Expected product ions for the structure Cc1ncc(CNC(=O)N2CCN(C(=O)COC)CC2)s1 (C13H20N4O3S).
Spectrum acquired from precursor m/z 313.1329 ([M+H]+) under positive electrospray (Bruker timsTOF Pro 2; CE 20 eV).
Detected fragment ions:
BIG PEAKS (> 30 %) at m/z 313.1330 [C13H21N4O3S+] / 202.1192 [C8H16N3O3+] / 112.0222 [C5H6NS+].
MID-SIZE PEAKS (5–30 %) at m/z 185.0924 [C8H13N2O3+] / 159.1132 [C7H15N2O2+] / 125.0718 [C6H9N2O+] / 114.0182 / 100.0222 [C4H6NS+].
SMALL PEAKS (≤ 5 %) at m/z 214.1188 [C9H16N3O3+].
